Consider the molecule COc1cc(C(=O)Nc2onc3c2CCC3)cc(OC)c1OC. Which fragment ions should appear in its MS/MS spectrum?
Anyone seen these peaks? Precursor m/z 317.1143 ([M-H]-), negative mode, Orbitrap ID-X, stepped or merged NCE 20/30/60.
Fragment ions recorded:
mz <- c(41.9980, 52.0187, 71.0132, 122.0479, 124.0397, 163.0267, 178.0501, 243.0764, 258.1002, 289.0825, 317.1140)
intensity <- c(41, 49, 63, 23, 69, 44, 53, 32, 43, 47, 100)
label <- c("CNO-", "C3H2N-", NA, "C6H6N2O-", NA, NA, "C9H8NO3-", "C13H11N2O3-", "C14H14N2O3-", "C14H13N2O5-", "C16H17N2O5-")
